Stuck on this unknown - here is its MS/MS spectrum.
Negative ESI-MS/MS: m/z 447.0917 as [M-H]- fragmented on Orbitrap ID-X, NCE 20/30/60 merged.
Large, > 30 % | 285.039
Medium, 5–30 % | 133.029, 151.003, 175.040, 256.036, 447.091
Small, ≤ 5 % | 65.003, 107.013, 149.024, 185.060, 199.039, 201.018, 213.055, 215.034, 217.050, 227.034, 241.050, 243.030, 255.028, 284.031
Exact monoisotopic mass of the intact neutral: 448.1006
Proposed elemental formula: C21H20O11
What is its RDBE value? 12
What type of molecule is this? Flavonoid glycosides
Can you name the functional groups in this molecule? phenol; alcohol; glycoside; benzene ring
Inferred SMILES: O=c1cc(-c2ccc(OC3OC(CO)C(O)C(O)C3O)c(O)c2)oc2cc(O)cc(O)c12
Common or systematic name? luteolin-4'-o-glucoside
